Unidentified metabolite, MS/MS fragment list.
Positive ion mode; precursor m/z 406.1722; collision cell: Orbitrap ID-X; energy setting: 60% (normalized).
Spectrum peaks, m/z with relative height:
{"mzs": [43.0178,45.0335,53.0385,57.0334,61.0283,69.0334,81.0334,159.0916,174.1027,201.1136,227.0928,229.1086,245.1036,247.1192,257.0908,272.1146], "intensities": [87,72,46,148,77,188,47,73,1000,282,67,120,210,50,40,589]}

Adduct [M+H]+ -> M = 406.1722 - 1.0073 = 405.1649 Da
Of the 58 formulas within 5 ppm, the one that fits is C18H23N5O6 (+0.2 ppm, RDBE 10).
Major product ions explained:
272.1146 C13H14N5O2+, loss of C5H10O4
245.1036 C12H13N4O2+, loss of C6H11NO4
229.1086 C12H13N4O+, loss of C6H11NO5
227.0928 C12H11N4O+, loss of C6H13NO5
69.0334 C4H5O+, loss of C14H19N5O5
61.0283 C2H5O2+, loss of C16H19N5O4
57.0334 C3H5O+, loss of C15H19N5O5
45.0335 C2H5O+, loss of C16H19N5O5
43.0178 C2H3O+, loss of C16H21N5O5
Proposed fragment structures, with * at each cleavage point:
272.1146 *n1c2nc(=O)[nH]c(=O)c-2nc2cc(C)c(N(C)C)cc21
61.0283 *C(O)CO
NP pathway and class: Alkaloids; Pseudoalkaloids; pteridine alkaloids
Reported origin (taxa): Streptomyces coelicolor, Streptomyces albidoflavus
Confirmed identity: Roseoflavin, C18H23N5O6, Cc1cc2nc3c(=O)[nH]c(=O)nc-3n(CC(O)C(O)C(O)CO)c2cc1N(C)C
